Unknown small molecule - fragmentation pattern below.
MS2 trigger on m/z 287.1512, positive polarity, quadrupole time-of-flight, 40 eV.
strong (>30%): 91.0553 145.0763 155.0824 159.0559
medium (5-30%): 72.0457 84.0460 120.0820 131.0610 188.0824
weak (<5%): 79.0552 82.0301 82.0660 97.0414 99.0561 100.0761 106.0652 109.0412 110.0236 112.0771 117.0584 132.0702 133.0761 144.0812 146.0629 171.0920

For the [M+H]+ case the neutral comes to 287.1512 - 1.0073 = 286.1439 Da.
10 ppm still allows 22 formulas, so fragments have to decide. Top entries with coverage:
C7H20ClFN8O +2.3 ppm, 73%
C15H18N4O2 +3.3 ppm, 97%
C10H19ClN8 +6.3 ppm, 70%
C8H15FN10O +8.7 ppm, 70%
C10H16F2N8 -9.3 ppm, 60%
Preferred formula C15H18N4O2 -- +3.3 ppm, RDBE 9, strongest fragment support.
Annotated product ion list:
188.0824 C10H10N3O+, loss of C5H9NO
159.0559 C9H7N2O+, loss of C6H12N2O
131.0610 C8H7N2+, loss of C7H12N2O2
91.0553 C7H7+, loss of C8H12N4O2
84.0460 C4H6NO+, loss of C11H13N3O
82.0301 C4H4NO+, loss of C11H15N3O
72.0457 C3H6NO+, loss of C12H13N3O
Annotated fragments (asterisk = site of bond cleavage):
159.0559 *c1nc(-c2ccc(C)cc2)no1
91.0553 *c1ccc(C)cc1
82.0301 *C(=O)C1CN(*)C1
72.0457 *C(=O)NCC
ID: CCNC(=O)C1CN(c2nc(-c3ccc(C)cc3)no2)C1  FORMULA: C15H18N4O2
